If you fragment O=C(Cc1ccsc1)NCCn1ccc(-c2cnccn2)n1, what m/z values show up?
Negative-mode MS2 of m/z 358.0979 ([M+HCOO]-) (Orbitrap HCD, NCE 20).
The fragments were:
44.998=1.000
145.051=0.149 <C7H5N4->
312.092=0.248 <C15H14N5OS->
